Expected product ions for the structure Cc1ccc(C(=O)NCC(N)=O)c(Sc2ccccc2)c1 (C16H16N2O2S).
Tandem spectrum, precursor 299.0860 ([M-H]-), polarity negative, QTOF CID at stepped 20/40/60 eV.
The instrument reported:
# mz	RA %	annotation
92.051	26
123.028	19	C7H7S-
148.023	68	C8H6NS-
149.072	21	C8H9N2O-
150.056	23
166.034	100	C8H8NOS-
256.080	33	C15H14NOS-
299.086	42	C16H15N2O2S-
Collision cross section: 167.1
